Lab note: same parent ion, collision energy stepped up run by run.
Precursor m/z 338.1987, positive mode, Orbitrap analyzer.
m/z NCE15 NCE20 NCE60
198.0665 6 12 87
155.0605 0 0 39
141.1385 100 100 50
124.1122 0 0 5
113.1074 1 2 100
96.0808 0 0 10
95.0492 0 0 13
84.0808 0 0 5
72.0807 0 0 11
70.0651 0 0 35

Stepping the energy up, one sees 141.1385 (C8H17N2+) lose its lead to 113.1074 (C6H13N2+).
adduct: [M+H]+
fragments: 198.0665 C11H8N3O+; 155.0605 C10H7N2+; 141.1385 C8H17N2+; 113.1074 C6H13N2+; 96.0808 C6H10N+; 72.0807 C4H10N+; 70.0651 C4H8N+
formula: C19H23N5O
smiles: O=C(Nc1ccc(-c2ccccc2)nn1)N1CCC(N2CCCC2)C1
